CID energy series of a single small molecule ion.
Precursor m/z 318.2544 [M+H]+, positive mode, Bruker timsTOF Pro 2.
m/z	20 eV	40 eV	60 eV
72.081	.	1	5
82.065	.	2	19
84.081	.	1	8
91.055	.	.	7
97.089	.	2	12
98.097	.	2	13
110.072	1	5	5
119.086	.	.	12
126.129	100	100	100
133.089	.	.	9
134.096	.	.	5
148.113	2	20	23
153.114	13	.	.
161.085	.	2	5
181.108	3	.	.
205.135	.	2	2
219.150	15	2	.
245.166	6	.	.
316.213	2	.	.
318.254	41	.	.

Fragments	219.150 C13H19N2O+; 148.113 C10H14N+; 126.129 C8H16N+; 98.097 C6H12N+; 97.089 C6H11N+; 82.065 C5H8N+
Formula	C19H31N3O
Name	N,N-diethyl-4-{[(1-ethylpiperidin-4-yl)methyl]amino}benzamide
Smiles	CCN1CCC(CNc2ccc(C(=O)N(CC)CC)cc2)CC1
